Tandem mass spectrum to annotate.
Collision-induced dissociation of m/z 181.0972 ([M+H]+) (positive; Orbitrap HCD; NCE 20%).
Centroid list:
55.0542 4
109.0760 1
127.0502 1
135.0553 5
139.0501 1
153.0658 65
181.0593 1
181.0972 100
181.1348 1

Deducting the [M+H]+ adduct from the precursor gives 181.0972 - 1.0073 = 180.0899 Da.
The 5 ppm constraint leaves C9H12N2O2 alone (+0.3 ppm, RDBE 5).
Reading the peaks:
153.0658 C7H9N2O2+, loss of ethylene (C2H4)
135.0553 C7H7N2O+, loss of C2H6O
55.0542 C4H7+, loss of C5H6N2O2
Substructures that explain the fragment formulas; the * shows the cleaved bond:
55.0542 *C1CCC1
Structure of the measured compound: 3-cyclobutyl-1-methyl-1H-pyrazole-4-carboxylic acid, C9H12N2O2, Cn1cc(C(=O)O)c(C2CCC2)n1.
